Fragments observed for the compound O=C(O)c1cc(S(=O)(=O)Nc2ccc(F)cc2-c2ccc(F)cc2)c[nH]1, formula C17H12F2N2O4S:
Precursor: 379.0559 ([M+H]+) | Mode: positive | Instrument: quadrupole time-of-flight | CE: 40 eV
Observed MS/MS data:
# s (30-100%)
204.0630,184.0564,221.0256
# m (5-30%)
73.0660,94.0294,220.0320,200.0507,203.0576,142.0585,135.0921,170.0957,121.1022,185.0659,219.0273,150.0768
